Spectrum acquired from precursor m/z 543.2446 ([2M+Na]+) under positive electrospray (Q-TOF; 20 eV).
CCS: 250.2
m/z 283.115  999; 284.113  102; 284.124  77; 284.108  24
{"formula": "C13H16N4O2", "rdbe": "8"}
